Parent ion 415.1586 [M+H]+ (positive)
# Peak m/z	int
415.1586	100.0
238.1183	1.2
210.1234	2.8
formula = C18H21F3N4O4
smiles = CCN1CCC2(CC1)NC(=O)N(CC(=O)Nc1ccc(OC(F)(F)F)cc1)C2=O
instrument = Orbitrap ID-X
collision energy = 20% (normalized)
